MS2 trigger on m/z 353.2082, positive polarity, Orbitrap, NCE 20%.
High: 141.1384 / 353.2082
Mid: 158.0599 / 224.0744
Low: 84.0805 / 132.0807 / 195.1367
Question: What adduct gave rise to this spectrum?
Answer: [M+H]+
Question: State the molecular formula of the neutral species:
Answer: C19H24N6O
Question: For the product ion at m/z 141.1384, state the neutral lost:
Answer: C11H8N4O
Question: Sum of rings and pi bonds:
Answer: 11
Question: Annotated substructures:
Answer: tertiary amine; benzene ring; piperazine; pyrazole; pyrimidine
Question: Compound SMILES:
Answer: CCN1CCN(Cc2nc3c(cnn3-c3ccccc3)c(=O)[nH]2)CC1C
